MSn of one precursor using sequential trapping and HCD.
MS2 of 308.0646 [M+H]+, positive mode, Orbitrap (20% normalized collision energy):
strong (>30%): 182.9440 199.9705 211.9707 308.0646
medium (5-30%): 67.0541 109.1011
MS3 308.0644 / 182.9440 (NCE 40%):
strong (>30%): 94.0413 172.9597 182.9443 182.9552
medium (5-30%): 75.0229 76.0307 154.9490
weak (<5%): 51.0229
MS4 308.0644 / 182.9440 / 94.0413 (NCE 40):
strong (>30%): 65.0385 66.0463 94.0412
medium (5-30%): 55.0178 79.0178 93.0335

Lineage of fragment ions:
C15H19BrNO+, minus C8H15N gives C7H4BrO+
formula	C15H18BrNO
smiles	O=C(NCCC1=CCCCC1)c1ccccc1Br
